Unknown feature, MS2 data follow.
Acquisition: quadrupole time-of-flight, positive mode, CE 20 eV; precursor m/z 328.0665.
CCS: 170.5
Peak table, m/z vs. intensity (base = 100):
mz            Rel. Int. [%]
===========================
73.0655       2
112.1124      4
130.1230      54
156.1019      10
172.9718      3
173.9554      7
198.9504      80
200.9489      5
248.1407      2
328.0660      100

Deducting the [M+H]+ adduct from the precursor gives 328.0665 - 1.0073 = 327.0592 Da.
The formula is C13H18BrN3O2 (+3.0 ppm, RDBE 6).
Peak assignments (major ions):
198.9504 C6H4BrN2O+, loss of C7H15NO
156.1019 C8H14NO2+, loss of C5H5BrN2
130.1230 C7H16NO+, loss of C6H3BrN2O
112.1124 C7H14N+, loss of C6H5BrN2O2
For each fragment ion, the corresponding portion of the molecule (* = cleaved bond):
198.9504 *C(=O)Nc1ccncc1Br
156.1019 *C(=O)N1CC(C)OC(C)(C)C1
130.1230 *N1CC(C)OC(C)(C)C1
The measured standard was N-(3-bromopyridin-4-yl)-2,2,6-trimethylmorpholine-4-carboxamide (C13H18BrN3O2), SMILES CC1CN(C(=O)Nc2ccncc2Br)CC(C)(C)O1.
